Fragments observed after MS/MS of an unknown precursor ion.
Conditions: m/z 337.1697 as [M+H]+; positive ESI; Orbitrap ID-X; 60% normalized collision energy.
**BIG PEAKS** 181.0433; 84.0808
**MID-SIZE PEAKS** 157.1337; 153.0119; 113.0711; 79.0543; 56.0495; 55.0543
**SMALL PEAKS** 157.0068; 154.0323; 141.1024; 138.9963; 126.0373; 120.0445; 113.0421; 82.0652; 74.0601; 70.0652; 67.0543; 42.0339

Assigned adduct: [M+H]+. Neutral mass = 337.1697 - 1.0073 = 336.1624 Da.
Mass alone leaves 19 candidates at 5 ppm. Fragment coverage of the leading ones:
C16H24N4O2S +1.3 ppm, 100%
C13H25FN4O3S -2.1 ppm, 60%
C15H26ClFN2O3 +2.5 ppm, 60%
C11H25ClN8S +3.8 ppm, 86%
Evidence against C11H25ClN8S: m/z 157.1337 is matched only by C8H17N2O+ from C16H24N4O2S.
Consensus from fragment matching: C16H24N4O2S (+1.3 ppm error, RDBE 7).
Annotated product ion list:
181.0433 C8H9N2OS+, loss of C8H16N2O
157.1337 C8H17N2O+, loss of C8H8N2OS
153.0119 C6H5N2OS+, loss of C10H20N2O
113.0711 C5H9N2O+, loss of C11H16N2OS
84.0808 C5H10N+, loss of C11H15N3O2S; tetrahydropyridinium (piperidine type)
56.0495 C3H6N+, loss of C13H19N3O2S
55.0543 C4H7+, loss of C12H18N4O2S
Compound: CC(=O)N(C)C1CCN(C(=O)Nc2nc3c(s2)CCCC3)CC1; Formula: C16H24N4O2S
